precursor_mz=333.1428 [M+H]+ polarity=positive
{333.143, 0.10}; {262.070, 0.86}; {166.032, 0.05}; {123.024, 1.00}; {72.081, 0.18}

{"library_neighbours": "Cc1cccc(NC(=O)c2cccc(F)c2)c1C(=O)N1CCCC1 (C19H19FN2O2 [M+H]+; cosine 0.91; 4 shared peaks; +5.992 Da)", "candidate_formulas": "C16H23F2O3P (+0.7 ppm), C18H21FN2OS (-1.0 ppm), C12H20F4N2O4 (-1.2 ppm), C15H22F2N2O2S (-4.5 ppm), C10H20ClF3N6O (+4.8 ppm); 28 CHNOPSFCl formulas within 5 ppm", "formula": "C18H21FN2OS", "precursor_ion": "C18H22FN2OS+", "fragments": "262.070 C14H13FNOS+; 166.032 C8H8NOS+; 123.024 C7H4FO+; 72.081 C4H10N+", "groups": "amide, tertiary amine, benzene ring, pyrrolidine, thiophene, aryl fluoride", "smiles": "c1(C(=O)Nc2sc(C)c(C)c2CN2CCCC2)ccccc1F", "instrument": "Orbitrap ID-X", "collision_energy": "merged NCE 15/20/60"}
